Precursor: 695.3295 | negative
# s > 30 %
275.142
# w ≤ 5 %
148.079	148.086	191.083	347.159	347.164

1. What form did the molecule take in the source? [2M-H]-
2. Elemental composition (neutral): C18H24N2O5
3. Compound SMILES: C(CN(CC1CCCO1)C(=O)c1ccc(CNC(C)=O)cc1)C(=O)O
4. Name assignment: 3-{1-[4-(acetamidomethyl)phenyl]-N-[(oxolan-2-yl)methyl]formamido}propanoic acid
5. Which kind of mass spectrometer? Bruker timsTOF Pro 2
6. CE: 60 eV
7. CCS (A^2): 256.8
